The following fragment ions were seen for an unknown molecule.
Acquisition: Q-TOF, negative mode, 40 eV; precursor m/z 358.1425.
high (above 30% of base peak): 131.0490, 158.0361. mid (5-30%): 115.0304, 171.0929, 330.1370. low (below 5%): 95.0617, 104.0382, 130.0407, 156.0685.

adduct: [M-H]-
formula: C19H17N7O
smiles: Cc1cc(C)n(-c2ccc(C(=O)Nc3ccc(-n4cnnn4)cc3)cc2)n1
name: 4-(3,5-dimethyl-1H-pyrazol-1-yl)-N-[4-(1H-1,2,3,4-tetrazol-1-yl)phenyl]benzamide
